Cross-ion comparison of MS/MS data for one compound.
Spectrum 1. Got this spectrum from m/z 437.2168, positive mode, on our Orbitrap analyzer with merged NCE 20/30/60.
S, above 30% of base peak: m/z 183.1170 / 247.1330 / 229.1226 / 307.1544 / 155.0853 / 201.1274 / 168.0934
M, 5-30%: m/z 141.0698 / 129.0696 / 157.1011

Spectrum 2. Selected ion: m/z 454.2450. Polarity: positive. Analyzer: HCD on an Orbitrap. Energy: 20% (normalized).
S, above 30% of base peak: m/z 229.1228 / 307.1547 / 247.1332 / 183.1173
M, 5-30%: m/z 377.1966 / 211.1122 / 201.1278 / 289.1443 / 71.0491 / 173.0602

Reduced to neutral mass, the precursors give 436.2095 from 437.2168 as [M+H]+; 436.2112 from 454.2450 as [M+NH4]+.
1. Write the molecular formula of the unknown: C23H32O8
2. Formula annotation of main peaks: from the [M+H]+ precursor, 307.1544 C17H23O5+, 247.1330 C15H19O3+, 229.1226 C15H17O2+
3. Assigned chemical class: Terpene lactones
4. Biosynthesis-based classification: Terpenoids > Sesquiterpenoids > Germacrane sesquiterpenoids
5. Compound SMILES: C=C1C(=O)OC2CC(COC(=O)C(C)C)=C(C(C)CCCOC(C)=O)C(OC(C)=O)C12
6. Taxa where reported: Eriophyllum lanatum
